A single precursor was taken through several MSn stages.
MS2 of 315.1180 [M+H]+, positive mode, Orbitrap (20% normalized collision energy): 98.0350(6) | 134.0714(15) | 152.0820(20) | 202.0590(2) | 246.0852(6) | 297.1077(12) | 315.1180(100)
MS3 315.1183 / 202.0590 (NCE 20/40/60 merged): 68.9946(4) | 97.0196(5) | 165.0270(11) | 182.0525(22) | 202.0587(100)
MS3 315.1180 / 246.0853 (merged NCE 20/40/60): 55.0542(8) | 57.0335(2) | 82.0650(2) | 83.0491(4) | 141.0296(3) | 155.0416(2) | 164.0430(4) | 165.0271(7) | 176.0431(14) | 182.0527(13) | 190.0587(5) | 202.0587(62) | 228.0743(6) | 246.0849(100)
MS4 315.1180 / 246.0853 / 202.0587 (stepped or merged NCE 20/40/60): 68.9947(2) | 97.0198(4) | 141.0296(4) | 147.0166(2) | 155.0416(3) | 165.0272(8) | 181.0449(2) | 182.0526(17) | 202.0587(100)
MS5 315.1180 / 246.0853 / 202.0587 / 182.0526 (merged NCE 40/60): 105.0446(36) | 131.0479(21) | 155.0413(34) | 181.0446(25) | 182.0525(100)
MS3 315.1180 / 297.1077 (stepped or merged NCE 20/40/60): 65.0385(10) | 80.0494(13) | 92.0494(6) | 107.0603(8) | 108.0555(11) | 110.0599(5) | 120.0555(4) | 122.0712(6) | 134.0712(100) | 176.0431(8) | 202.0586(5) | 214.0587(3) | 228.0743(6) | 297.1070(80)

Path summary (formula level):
C12H14F3N6O+, minus C4H7N3O gives C8H7F3N3+
C12H14F3N6O+, minus C2H3N3 gives C10H11F3N3O+, minus C2H4O gives C8H7F3N3+, minus FH gives C8H6F2N3+
C12H14F3N6O+, minus H2O gives C12H12F3N6+
{"formula": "C12H13F3N6O", "smiles": "C1(c2ncn[nH]2)CCC(CNc2nccc(C(F)(F)F)n2)O1"}
